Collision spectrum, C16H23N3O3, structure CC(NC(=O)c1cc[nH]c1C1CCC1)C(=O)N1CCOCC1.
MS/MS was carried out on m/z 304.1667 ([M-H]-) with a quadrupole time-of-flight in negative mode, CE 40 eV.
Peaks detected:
strong (>30%): 92.051 [C6H6N-] 147.057 [C8H7N2O-] 189.067 [C10H9N2O2-]
medium (5-30%): 120.082 [C8H10N-] 161.072 [C9H9N2O-] 174.044 [C9H6N2O2-] 276.136 [C14H18N3O3-]
weak (<5%): 145.077 [C9H9N2-]
Collision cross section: 176.9
